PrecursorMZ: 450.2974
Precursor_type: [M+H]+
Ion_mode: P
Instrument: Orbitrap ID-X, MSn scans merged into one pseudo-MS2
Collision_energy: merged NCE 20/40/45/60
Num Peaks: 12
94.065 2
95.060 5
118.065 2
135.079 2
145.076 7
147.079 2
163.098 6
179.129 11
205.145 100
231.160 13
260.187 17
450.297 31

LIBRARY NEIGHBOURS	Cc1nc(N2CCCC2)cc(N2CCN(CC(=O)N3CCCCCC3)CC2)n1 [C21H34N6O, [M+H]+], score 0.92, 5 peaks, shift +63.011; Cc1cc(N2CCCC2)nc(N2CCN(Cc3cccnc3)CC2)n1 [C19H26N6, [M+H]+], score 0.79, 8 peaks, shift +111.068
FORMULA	C25H35N7O
PRECURSOR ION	C25H36N7O+
FRAGMENTS	260.187 C14H22N5+; 231.160 C13H19N4+; 205.145 C11H17N4+; 179.129 C9H15N4+; 163.098 C8H11N4+; 145.076 C9H9N2+; 95.060 C5H7N2+
SMILES	Cc1cc(N2CCCC2)nc(N2CCN(CC(=O)N3CCN(c4ccccc4)CC3)CC2)n1
NAME	2-{4-[4-methyl-6-(pyrrolidin-1-yl)pyrimidin-2-yl]piperazin-1-yl}-1-(4-phenylpiperazin-1-yl)ethan-1-one
